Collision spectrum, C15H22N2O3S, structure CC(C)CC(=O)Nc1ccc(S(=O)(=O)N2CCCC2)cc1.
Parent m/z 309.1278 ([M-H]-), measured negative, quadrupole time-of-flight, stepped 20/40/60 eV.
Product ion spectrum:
(309.1283 999)|(191.0959 64)|(175.1006 747)|(134.0251 44)|(118.0305 191)|(91.0427 78)
